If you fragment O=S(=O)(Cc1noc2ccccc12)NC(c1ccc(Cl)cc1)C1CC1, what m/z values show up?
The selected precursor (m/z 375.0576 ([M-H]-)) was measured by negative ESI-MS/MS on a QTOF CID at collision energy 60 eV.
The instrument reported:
Abundant (above 30% of base peak): [118.029, 63.963, 93.035, 117.035]
Less abundant (5-30%): [106.042, 132.046, 111.003, 111.000, 119.052, 64.971]
Low abundance (below 5%): [102.036]
